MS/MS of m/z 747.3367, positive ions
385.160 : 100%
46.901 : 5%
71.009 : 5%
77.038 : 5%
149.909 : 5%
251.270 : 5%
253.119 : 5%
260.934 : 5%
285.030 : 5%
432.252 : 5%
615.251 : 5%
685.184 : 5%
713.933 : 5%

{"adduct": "[2M+Na]+", "formula": "C21H22N4O2", "smiles": "O=C(c1ccc(Oc2ccccc2)cc1)N1CCCC(Cn2ccnn2)C1", "instrument": "Bruker timsTOF Pro 2", "collision_energy": "60 eV", "ccs": "267.9"}
